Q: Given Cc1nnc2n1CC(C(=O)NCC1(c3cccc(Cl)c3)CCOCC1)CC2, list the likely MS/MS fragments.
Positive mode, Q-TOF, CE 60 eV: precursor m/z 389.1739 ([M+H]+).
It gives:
Small: 165.047 [C10H10Cl+]; 164.083 [C8H10N3O+]; 163.031 [C10H8Cl+]; 151.032 [C9H8Cl+]; 138.102 [C7H12N3+]; 134.072 [C7H8N3+]; 130.077 [C10H10+]; 127.054 [C10H7+]; 124.087 [C6H10N3+]; 115.055 [C9H7+] | Medium: 144.094 [C11H12+]; 129.070 [C10H9+]; 128.063 [C10H8+]; 125.016 [C7H6Cl+]; 110.072 [C5H8N3+] | Large: 136.088 [C7H10N3+]
